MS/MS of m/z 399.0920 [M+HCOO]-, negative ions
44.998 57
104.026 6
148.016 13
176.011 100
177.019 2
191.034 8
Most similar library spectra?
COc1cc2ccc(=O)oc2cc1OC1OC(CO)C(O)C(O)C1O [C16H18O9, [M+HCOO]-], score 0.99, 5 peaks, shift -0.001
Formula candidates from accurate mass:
C10H19N4O8P (-0.7 ppm), C14H20F2O6S (-3.0 ppm), C10H11FN10O4 (-3.0 ppm), C16H18O9 (-3.6 ppm), C12H14N6O7 (+4.0 ppm); 58 CHNOPSFCl formulas within 5 ppm
Chemical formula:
C16H18O9
Ion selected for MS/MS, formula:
C17H19O11-
What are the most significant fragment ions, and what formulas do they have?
191.034 C10H7O4-; 176.011 C9H4O4-; 148.016 C8H4O3-; 44.998 CHO2-
Give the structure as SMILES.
O(C)c1cc2oc(=O)ccc2cc1OC1OC(CO)C(O)C(O)C1O
What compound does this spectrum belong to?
Magnolioside
Known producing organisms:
Artemisia santolinifolia, Artemisia gmelinii, among others
Instrument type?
Orbitrap ID-X
Collision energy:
NCE 60
